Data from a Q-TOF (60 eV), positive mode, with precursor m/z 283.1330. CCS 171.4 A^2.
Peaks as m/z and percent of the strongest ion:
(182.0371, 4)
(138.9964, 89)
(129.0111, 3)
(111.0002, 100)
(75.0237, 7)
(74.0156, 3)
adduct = [M+H]+
formula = C13H19ClN4O
smiles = CC(C)NC(N)=NCCNC(=O)c1ccc(Cl)cc1
name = N-[2-({amino[(propan-2-yl)amino]methylidene}amino)ethyl]-4-chlorobenzamide
